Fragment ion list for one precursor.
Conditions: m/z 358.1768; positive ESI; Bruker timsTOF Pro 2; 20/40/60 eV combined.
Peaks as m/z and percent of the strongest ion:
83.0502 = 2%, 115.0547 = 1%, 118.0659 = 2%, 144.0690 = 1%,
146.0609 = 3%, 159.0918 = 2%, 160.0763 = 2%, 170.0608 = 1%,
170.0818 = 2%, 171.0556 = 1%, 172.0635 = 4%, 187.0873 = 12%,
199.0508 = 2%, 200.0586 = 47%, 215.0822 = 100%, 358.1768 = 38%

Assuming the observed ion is [M+H]+, M is 358.1768 - 1.0073 = 357.1695 Da.
55 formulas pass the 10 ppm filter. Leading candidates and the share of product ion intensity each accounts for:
C19H23N3O4 +1.9 ppm, 100%
C17H28NO5P -2.8 ppm, 97%
C15H27F3NO3P +4.1 ppm, 95%
C17H20FN7O -5.1 ppm, 99%
C10H22F3N9S +6.8 ppm, 93%
best_formula=C19H23N3O4 ppm_error=+1.9 rdbe=10
Consistent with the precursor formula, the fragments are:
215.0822 C12H11N2O2+, loss of C7H13NO2
200.0586 C11H8N2O2+, loss of C8H16NO2
187.0873 C11H11N2O+, loss of C8H13NO3
172.0635 C10H8N2O+, loss of C9H16NO3
Formula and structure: C19H23N3O4; COc1ccccc1-c1nn(C)cc1C(=O)N1CCOC2(CCOC2)C1
